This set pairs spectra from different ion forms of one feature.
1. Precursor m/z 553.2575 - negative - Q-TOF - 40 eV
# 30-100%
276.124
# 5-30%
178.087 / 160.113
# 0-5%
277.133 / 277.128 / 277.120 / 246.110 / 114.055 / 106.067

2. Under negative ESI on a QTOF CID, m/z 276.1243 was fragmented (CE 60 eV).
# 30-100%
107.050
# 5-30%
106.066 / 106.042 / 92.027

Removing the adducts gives 277.1324 from 553.2575 as [2M-H]-, 277.1316 from 276.1243 as [M-H]-.
1. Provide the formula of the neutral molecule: C15H19NO4
2. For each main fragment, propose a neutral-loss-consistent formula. from the [M-H]- precursor, 107.050 C7H7O-, 106.066 C7H8N-, 106.042 C7H6O-, 92.027 C6H4O-
3. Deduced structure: Cc1cccc(OC(C)C(=O)N2CCC(C(=O)O)C2)c1
